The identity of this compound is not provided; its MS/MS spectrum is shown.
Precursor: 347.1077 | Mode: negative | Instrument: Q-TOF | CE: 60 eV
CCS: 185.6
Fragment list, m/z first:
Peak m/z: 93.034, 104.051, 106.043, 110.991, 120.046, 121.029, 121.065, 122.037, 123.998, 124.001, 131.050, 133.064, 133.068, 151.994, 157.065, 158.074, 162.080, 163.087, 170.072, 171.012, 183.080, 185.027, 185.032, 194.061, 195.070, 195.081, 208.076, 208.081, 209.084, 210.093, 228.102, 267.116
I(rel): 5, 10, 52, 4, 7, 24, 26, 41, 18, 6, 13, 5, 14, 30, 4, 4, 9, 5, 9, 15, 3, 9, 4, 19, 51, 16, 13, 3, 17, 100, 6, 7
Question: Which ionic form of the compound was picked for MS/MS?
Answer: [M-H]-
Question: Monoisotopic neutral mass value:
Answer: 348.1144
Question: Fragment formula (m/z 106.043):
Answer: C7H6O-
Question: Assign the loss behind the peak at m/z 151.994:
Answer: C10H15N2O2
Question: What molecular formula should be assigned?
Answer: C17H20N2O4S
Question: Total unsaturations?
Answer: 9
Question: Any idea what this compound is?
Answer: 2-[4-(4-methoxy-2-methylbenzenesulfonamido)phenyl]-N-methylacetamide
Question: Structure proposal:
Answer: CNC(=O)Cc1ccc(NS(=O)(=O)c2ccc(OC)cc2C)cc1
